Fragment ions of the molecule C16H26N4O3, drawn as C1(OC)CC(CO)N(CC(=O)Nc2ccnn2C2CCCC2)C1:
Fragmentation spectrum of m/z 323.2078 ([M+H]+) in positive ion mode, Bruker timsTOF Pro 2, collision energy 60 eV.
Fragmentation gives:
80.0502 6 C5H6N+
82.0656 29 C5H8N+
83.0497 18 C5H7O+
84.0558 12 C3H6N3+
84.0810 17 C5H10N+
86.0605 40 C4H8NO+
94.0656 18 C6H8N+
96.0560 10 C4H6N3+
110.0354 3 C4H4N3O+
112.0764 38 C6H10NO+
114.0921 6 C6H12NO+
124.0508 3 C5H6N3O+
144.1028 100 C7H14NO2+
